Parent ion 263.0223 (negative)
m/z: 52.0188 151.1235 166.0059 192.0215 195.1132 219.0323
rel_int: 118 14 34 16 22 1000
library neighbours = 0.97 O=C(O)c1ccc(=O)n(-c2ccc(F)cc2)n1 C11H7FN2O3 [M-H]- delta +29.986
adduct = [M-H]-
neutral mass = 264.0302
formula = C12H9ClN2O3
fragments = 219.0323 C11H8ClN2O-
smiles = n1c(C(=O)O)ccc(=O)n1-c1ccc(C)c(Cl)c1
name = 1-(3-chloro-4-methylphenyl)-6-oxo-1,6-dihydropyridazine-3-carboxylic acid
instrument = Orbitrap ID-X
collision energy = NCE 15/20/60 merged
